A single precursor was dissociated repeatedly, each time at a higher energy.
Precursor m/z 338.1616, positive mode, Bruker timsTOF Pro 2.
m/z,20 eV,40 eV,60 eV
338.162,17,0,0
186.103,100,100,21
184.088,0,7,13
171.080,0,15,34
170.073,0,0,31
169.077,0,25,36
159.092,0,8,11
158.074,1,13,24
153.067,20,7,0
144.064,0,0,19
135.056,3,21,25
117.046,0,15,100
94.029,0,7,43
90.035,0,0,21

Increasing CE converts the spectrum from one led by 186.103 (C11H12N3+) to one led by 117.046 (C7H5N2+).
1. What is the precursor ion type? [M+H]+
2. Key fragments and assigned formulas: 186.103 C11H12N3+, 184.088 C11H10N3+, 170.073 C10H8N3+, 169.077 C11H9N2+, 159.092 C10H11N2+, 158.074 C9H8N3+, 153.067 C7H9N2O2+, 135.056 C7H7N2O+
3. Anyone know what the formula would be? C18H19N5O2
4. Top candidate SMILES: CNC(=O)c1cc(OC2CCN(c3nccc(C)c3C#N)C2)ccn1
5. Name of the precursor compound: 4-{[1-(3-cyano-4-methylpyridin-2-yl)pyrrolidin-3-yl]oxy}-N-methylpyridine-2-carboxamide
